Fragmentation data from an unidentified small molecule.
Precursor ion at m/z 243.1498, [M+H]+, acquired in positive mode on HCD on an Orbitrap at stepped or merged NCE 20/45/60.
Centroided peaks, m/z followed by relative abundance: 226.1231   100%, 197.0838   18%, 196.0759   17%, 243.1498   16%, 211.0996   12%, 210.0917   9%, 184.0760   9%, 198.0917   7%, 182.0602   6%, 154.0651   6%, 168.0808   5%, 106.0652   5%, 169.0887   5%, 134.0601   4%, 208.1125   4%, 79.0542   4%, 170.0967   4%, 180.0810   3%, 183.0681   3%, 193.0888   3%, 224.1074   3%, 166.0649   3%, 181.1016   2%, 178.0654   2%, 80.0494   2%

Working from [M+H]+: M = 243.1498 - 1.0073 = 242.1425 Da.
5 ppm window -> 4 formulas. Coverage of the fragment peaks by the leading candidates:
C7H20ClFN6 +1.3 ppm, 64%
C12H19FN2O2 -2.2 ppm, 5%
C15H18N2O +2.5 ppm, 79%
C13H23O2P -4.3 ppm, 2%
Record: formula C15H18N2O; mass accuracy +2.5 ppm; RDBE 8; chosen by fragment support.
Fragment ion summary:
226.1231 C15H16NO+, loss of ammonia (H3N)
211.0996 C14H13NO+, loss of CH6N
210.0917 C14H12NO+, loss of CH7N
198.0917 C13H12NO+, loss of C2H7N
197.0838 C13H11NO+, loss of C2H8N
196.0759 C13H10NO+, loss of C2H9N
184.0760 C12H10NO+, loss of C3H9N
Which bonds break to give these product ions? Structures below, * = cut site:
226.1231 *C12CC(C)=CC(Cc3[nH]c(=O)ccc31)C2=CC
Confirmed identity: Huperzine A, C15H18N2O, CC=C1C2C=C(C)CC1(N)c1ccc(=O)[nH]c1C2
What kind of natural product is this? Alkaloids / Pseudoalkaloids / Terpenoid alkaloids
Known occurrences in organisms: Huperzia serrata, Phlegmariurus varius and others
